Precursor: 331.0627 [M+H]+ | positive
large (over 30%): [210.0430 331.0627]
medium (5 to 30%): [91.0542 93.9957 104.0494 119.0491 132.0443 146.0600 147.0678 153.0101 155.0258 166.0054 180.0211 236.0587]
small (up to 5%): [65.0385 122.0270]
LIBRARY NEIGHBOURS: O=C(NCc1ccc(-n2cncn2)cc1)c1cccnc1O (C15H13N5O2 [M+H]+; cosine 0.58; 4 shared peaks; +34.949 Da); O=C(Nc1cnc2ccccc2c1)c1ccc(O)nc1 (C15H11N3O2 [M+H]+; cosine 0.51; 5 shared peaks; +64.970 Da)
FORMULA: C12H15ClN4O3S
FRAGMENTS: 236.0587 C11H11ClN3O+, 210.0430 C9H9ClN3O+, 122.0270 C3H8NO2S+, 93.9957 CH4NO2S+, 91.0542 C7H7+
SMILES: CNS(=O)(=O)CCn1cc(-c2ccc(OC)cc2Cl)nn1
INSTRUMENT: Orbitrap ID-X, MSn scans merged into one pseudo-MS2
COLLISION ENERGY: NCE 20/30/40/60 merged
